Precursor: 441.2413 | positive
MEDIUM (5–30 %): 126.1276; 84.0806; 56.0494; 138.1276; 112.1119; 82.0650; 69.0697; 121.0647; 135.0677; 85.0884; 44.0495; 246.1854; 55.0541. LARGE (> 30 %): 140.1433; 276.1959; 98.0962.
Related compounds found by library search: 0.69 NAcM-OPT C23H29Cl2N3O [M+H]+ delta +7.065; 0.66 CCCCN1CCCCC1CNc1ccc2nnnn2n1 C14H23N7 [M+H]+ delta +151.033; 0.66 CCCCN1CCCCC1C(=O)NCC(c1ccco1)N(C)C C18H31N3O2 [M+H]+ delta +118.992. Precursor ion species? [M+H]+. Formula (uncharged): C22H36N2O5S. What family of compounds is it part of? Carboxylic acids and derivatives / Amino acids, peptides, and analogues. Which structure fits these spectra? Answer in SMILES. CCCCS(=O)(=O)NC(Cc1ccc(OCCCCC2CCNCC2)cc1)C(=O)O. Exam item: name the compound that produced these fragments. tirofiban. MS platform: Orbitrap ID-X. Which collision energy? NCE 60%.
